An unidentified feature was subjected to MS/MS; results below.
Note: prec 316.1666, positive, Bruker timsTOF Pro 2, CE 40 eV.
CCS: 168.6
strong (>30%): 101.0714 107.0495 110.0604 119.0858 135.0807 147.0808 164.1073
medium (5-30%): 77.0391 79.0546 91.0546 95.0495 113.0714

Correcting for [M+H]+, the parent compound comes out at 316.1666 - 1.0073 = 315.1593 Da.
Formula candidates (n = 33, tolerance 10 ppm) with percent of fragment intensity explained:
C14H22FN3O4 -0.4 ppm, 100%
C10H21N9OS +1.1 ppm, 100%
C17H21N3O3 +3.3 ppm, 100%
C12H22ClN7O +6.0 ppm, 100%
C11H22N7O2P +6.5 ppm, 100%
Result: C17H21N3O3 (+3.3 ppm, RDBE 9). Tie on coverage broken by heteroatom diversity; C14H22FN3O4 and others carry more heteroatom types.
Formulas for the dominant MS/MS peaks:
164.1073 C10H14NO+, loss of C7H8N2O2
135.0807 C9H11O+, loss of C8H11N3O2
110.0604 C6H8NO+, loss of C11H14N2O2
107.0495 C7H7O+, loss of C10H15N3O2
101.0714 C4H9N2O+, loss of C13H13NO2
The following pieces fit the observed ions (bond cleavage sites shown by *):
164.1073 *N1Cc2ccccc2OCC1C
135.0807 *c1ccccc1OCC(*)C
110.0604 *CCc1cc(C)no1
Our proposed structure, Cc1cc(CCNC(=O)N2Cc3ccccc3OCC2C)on1, matches the formula C17H21N3O3.
Remember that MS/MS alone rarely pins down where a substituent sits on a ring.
